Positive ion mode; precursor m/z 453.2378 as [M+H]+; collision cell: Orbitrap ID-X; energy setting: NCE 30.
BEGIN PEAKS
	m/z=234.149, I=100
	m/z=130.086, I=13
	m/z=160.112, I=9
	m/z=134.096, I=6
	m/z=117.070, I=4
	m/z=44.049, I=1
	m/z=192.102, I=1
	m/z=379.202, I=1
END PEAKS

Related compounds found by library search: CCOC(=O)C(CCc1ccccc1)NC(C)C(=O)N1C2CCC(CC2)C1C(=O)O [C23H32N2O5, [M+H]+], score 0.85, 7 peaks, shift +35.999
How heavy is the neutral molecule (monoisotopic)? 452.2311
Suggest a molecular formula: C26H32N2O5
Compound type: Peptidomimetics / Peptoid-peptide hybrids
Groups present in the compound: carboxylic acid; ester; amide; secondary amine; benzene ring
Assigned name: Delapril
Putative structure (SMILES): N(CC(=O)O)(C(=O)C(C)NC(CCc1ccccc1)C(=O)OCC)C1Cc2ccccc2C1
